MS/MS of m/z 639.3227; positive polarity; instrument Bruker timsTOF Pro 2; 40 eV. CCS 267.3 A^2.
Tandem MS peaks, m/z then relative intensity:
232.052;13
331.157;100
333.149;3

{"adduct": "[2M+Na]+", "formula": "C15H24N4OS", "precursor_ion": "C30H48N8NaO2S2+", "fragments": "331.157 C15H24N4NaOS+; 232.052 C9H11N3NaOS+", "smiles": "CC1(C)CCCN1C(=O)Nc1nnc(C2CCCCC2)s1"}
